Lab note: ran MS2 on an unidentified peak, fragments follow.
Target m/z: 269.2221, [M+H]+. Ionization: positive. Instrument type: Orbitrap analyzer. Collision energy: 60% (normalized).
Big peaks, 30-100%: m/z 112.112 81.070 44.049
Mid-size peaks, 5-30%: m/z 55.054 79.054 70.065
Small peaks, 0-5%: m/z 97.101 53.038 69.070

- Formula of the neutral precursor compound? C15H28N2O2
- Anyone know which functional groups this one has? alcohol, urea
- Inferred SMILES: CN(CC1(O)CCCC1)C(=O)NC1CCCCCC1
